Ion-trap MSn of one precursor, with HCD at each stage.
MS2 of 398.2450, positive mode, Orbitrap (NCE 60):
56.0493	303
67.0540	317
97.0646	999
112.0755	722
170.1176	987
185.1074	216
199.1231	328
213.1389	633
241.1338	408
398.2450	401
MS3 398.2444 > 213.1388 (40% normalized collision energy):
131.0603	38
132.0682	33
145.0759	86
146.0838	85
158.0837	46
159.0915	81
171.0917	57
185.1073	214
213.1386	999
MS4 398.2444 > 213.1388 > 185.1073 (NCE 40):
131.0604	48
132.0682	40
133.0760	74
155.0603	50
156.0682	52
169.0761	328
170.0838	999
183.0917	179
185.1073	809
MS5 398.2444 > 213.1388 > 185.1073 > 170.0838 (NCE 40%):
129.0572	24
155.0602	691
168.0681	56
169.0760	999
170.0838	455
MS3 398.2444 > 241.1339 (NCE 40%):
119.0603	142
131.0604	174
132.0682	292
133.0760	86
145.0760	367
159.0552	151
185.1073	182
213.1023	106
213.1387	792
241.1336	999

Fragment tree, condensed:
C23H32N3O3+ -(C9H15NO3)-> C14H17N2+ -(C2H4)-> C12H13N2+ -(CH3)-> C11H10N2+
C23H32N3O3+ -(C8H15NO2)-> C15H17N2O+
adduct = [M+H]+
formula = C23H31N3O3
smiles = O=C(Cn1c(C2CCCCC2)nc2ccccc21)N1CCOC2(CCOCC2)C1
